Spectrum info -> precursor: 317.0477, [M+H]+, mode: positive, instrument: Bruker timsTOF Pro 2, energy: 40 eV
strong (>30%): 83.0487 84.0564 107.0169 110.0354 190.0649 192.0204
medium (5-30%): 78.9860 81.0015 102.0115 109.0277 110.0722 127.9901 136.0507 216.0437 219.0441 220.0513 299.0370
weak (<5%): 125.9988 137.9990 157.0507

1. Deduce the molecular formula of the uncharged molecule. C11H13ClN4O3S
2. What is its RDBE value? 7
3. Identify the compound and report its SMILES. CS(=O)(=O)CCn1ccc(NC(=O)c2cc(Cl)c[nH]2)n1
